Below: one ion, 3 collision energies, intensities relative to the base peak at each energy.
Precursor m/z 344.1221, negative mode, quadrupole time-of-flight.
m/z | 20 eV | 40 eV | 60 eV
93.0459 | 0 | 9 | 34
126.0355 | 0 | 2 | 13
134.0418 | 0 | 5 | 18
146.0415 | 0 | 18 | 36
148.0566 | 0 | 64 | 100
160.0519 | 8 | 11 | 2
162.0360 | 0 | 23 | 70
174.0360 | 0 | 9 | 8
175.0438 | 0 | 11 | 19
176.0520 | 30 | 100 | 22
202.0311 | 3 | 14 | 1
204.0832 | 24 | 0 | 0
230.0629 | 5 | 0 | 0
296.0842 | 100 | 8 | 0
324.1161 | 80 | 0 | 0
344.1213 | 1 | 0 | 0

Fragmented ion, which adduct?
[M-H]-
Exercise: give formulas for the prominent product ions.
324.1161 C18H15FN3O2-; 296.0842 C16H11FN3O2-; 204.0832 C12H11FNO-; 202.0311 C11H5FNO2-; 176.0520 C10H7FNO-; 175.0438 C10H6FNO-; 162.0360 C9H5FNO-; 160.0519 C8H6N3O-
Elemental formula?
C18H17F2N3O2
Any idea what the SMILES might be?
O=C(CNC(=O)C1(c2ccc(F)cc2F)CCC1)Nc1cccnc1
